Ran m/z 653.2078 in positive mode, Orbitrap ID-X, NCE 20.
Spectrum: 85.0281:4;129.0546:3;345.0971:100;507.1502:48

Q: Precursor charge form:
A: [M+H]+
Q: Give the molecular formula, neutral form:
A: C30H36O16
Q: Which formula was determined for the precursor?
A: C30H37O16+
Q: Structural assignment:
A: COc1cc(-c2cc(=O)c3c(O)cc(OC4OC(COC5OC(C)C(O)C(O)C5O)C(O)C(O)C4O)cc3o2)cc(OC)c1OC
